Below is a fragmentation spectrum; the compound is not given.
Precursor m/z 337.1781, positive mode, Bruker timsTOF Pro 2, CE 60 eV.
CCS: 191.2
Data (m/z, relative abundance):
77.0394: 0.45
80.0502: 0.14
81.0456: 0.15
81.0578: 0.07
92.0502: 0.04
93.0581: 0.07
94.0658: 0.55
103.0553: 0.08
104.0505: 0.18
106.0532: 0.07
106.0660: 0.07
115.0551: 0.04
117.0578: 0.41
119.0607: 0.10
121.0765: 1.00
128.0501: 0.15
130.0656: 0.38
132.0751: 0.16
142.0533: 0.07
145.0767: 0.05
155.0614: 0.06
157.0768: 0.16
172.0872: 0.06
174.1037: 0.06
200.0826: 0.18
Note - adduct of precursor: [M+H]+
Mass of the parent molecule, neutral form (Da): 336.1699
Parent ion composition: C18H21N6O+
What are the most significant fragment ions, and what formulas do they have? 200.0826 C11H10N3O+, 121.0765 C7H9N2+, 104.0505 C7H6N+, 94.0658 C6H8N+, 77.0394 C6H5+
m/z 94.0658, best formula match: C6H8N+
The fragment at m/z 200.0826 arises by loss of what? C7H11N3
Any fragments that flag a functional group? 77.0394 = phenyl
Provide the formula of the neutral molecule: C18H20N6O
Unsaturation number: 12
Which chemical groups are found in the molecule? urea; benzene ring; pyrazole
What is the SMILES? Cc1cn(-c2ccccc2)nc1NC(=O)NC1CCc2[nH]ncc2C1
